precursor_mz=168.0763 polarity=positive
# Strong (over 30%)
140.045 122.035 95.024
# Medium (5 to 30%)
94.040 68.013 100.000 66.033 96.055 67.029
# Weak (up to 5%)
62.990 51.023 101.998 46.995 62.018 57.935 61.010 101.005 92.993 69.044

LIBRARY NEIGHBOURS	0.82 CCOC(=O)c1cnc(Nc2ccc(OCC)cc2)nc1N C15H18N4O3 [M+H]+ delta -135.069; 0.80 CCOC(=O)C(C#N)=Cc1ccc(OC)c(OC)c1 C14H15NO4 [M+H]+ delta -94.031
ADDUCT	[M+H]+
CANDIDATE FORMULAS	C7H9N3O2 (-2.7 ppm)
FORMULA	C7H9N3O2
RDBE	5
SMILES	O=C(O)c1cnn2c1NCCC2
INSTRUMENT	Orbitrap ID-X
COLLISION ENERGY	NCE 60
